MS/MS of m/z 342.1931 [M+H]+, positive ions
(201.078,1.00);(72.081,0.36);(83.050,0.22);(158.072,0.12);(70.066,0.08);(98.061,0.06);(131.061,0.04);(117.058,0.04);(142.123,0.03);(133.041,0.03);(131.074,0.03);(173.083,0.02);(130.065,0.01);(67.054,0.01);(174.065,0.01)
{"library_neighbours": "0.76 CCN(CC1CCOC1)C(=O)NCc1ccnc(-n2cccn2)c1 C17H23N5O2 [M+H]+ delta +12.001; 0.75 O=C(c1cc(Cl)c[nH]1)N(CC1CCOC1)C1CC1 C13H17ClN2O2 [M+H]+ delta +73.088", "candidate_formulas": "C18H23N5O2 (+1.9 ppm), C15H27N5O2S (-8.0 ppm), C15H24F5N3 (-9.4 ppm); 33 CHNOPSFCl formulas within 10 ppm", "formula": "C18H23N5O2", "groups": "urea; pyridine; pyrazole", "smiles": "O=C(NCc1ccnc(-n2cccn2)c1)N(CC1CCOC1)C1CC1", "instrument": "Bruker timsTOF Pro 2", "collision_energy": "40 eV", "ccs": "175.5"}
